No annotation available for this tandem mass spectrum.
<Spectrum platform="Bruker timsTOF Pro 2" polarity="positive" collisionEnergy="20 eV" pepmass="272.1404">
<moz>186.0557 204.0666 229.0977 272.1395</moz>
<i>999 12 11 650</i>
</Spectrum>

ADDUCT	[M+H]+
FORMULA	C15H17N3O2
SMILES	Cc1c(C(=O)N2CCNCC2)c(O)nc2ccccc12
